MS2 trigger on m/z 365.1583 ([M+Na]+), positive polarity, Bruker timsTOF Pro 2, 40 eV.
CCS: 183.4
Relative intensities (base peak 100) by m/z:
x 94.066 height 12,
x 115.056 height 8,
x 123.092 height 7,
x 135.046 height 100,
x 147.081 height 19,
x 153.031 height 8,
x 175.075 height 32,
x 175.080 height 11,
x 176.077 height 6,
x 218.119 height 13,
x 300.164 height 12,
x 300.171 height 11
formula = C18H22N4O3
smiles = C1CCN(c2nc(C3CC3)no2)CCN1C(=O)c1cccc(OC)c1
name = 1-(3-cyclopropyl-1,2,4-oxadiazol-5-yl)-4-(3-methoxybenzoyl)-1,4-diazepane
